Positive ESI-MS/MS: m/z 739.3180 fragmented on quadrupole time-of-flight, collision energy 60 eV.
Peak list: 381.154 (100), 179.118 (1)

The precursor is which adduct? [2M+Na]+. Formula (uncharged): C18H22N4O4. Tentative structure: COCCn1cc2c(n1)C(NC(=O)c1ccc(C(=O)O)c(C)n1)CCC2.
